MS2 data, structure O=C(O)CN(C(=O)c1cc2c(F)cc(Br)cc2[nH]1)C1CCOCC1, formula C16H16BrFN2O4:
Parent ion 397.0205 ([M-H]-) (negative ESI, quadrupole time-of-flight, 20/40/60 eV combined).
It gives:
- pk 78.920 29
- pk 210.943 4
- pk 211.952 56
- pk 268.974 27
- pk 353.031 100
- pk 397.021 49
CCS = 182.3
